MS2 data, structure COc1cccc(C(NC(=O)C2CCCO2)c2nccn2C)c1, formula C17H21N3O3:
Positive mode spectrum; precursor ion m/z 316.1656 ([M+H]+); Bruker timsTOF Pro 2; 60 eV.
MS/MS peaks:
+++ above 30% of base peak at m/z 157.0766 [C10H9N2+] / 158.0841 [C10H10N2+] / 186.0795 [C11H10N2O+].
++ 5-30% at m/z 132.0684 / 141.0217 / 143.0609 / 171.0557 / 185.0715 [C11H9N2O+].
+ below 5% at m/z 114.0107 / 117.0571 [C8H7N+] / 156.0681 [C10H8N2+] / 201.1025 [C12H13N2O+].
Collision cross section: 174.4
